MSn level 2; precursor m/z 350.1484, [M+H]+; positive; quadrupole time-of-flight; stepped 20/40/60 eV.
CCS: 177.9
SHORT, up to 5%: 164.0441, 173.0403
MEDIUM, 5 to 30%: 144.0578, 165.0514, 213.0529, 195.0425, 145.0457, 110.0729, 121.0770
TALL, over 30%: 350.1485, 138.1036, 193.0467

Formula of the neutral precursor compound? C18H18F3N3O
What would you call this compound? N-{2-methyl-2H,4H,5H,6H-cyclopenta[c]pyrazol-3-yl}-2-[2-(trifluoromethyl)phenyl]cyclopropane-1-carboxamide
Write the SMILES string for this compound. FC(F)(F)c1ccccc1C1CC1C(=O)Nc1c2c(nn1C)CCC2
